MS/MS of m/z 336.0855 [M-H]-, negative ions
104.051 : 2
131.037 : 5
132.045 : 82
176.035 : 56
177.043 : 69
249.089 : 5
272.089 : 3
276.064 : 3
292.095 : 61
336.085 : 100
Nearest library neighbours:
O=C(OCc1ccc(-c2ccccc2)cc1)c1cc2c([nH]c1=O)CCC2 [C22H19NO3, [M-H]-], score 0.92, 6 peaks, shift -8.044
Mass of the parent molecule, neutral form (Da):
337.0926
Elemental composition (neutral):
C17H14F3NO3
Main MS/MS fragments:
292.095 C16H13F3NO-, 177.043 C9H7NO3-, 132.045 C8H6NO-
Which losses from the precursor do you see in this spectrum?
CO2 (carbon dioxide) to 292.095
Degree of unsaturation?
10
Structure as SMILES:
O=C(OCc1cccc(C(F)(F)F)c1)c1cc2c([nH]c1=O)CCC2
Which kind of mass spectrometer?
Bruker timsTOF Pro 2
Which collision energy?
20/40/60 eV combined
Collision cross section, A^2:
174.9
